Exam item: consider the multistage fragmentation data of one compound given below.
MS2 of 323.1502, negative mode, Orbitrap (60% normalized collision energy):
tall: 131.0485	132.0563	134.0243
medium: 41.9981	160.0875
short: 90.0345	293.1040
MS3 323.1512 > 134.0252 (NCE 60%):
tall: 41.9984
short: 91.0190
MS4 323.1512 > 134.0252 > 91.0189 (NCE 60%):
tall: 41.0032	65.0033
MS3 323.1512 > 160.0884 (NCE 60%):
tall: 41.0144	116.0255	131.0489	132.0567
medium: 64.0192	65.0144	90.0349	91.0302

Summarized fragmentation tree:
C18H19N4O2- -(C11H15N3)-> C7H4NO2- -(CHNO)-> C6H3O-
C18H19N4O2- -(C9H9NO2)-> C9H10N3-
Adduct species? [M-H]-
Determine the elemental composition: C18H20N4O2
Resolved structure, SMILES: CCOc1cccc(NC(=O)c2cc3cnn(CC)c3nc2C)c1
